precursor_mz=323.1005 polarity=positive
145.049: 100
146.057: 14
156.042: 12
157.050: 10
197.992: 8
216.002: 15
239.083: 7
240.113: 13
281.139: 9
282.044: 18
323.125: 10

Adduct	[M+Na]+
Neutral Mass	300.1110
Formula	C16H16N2O4
Fragments	156.042 C8H7NNaO+; 146.057 C7H9NNaO+
Groups	methoxy; benzene ring
Smiles	COc1ccc(C=NOC(=O)Nc2ccccc2OC)cc1
Instrument	Orbitrap ID-X
Collision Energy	NCE 15%
